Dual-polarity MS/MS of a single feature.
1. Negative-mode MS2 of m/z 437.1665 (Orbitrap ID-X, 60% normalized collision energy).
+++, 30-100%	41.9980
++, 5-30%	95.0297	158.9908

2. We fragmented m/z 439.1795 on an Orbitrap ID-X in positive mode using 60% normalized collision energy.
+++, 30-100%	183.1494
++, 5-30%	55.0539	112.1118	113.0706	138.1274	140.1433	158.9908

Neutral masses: 438.1738 from 437.1665 as [M-H]-, 438.1722 from 439.1795 as [M+H]+.
Which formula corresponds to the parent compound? C20H27FN4O4S. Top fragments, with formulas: from the [M+H]+ precursor, 183.1494 C10H19N2O+, 158.9908 C6H4FO2S+, 113.0706 C5H9N2O+, 112.1118 C7H14N+, 55.0539 C4H7+. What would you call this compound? 3-[2-(4-FLUOROBENZENESULFONYL)ETHYL]-N-[3-(3-METHYLPIPERIDIN-1-YL)PROPYL]-1,2,4-OXADIAZOLE-5-CARBOXAMIDE. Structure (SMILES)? CC1CCCN(CCCNC(=O)c2nc(CCS(=O)(=O)c3ccc(F)cc3)no2)C1.
